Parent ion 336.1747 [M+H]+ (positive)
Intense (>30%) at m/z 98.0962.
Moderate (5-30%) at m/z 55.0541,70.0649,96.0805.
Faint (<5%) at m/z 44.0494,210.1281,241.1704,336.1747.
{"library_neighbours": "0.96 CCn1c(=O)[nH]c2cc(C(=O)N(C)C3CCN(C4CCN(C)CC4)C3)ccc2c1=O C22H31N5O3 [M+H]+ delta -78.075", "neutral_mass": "335.1667", "candidate_formulas": "C17H25N3O2S (+2.0 ppm), C15H30NO3PS (-2.9 ppm), C15H27FNO4P (+3.7 ppm); 16 CHNOPSFCl formulas within 5 ppm", "formula": "C17H25N3O2S", "fragments": "241.1704 C16H21N2+; 210.1281 C15H16N+; 98.0962 C6H12N+; 96.0805 C6H10N+; 70.0649 C4H8N+; 55.0541 C4H7+; 44.0494 C2H6N+", "class": "Indoles and derivatives / Indoles", "groups": "tertiary amine, sulfonamide, benzene ring, indole, piperidine", "smiles": "CNS(=O)(=O)CCc1ccc2[nH]cc(C3CCN(C)CC3)c2c1", "name": "naratriptan", "instrument": "Orbitrap ID-X", "collision_energy": "NCE 45"}
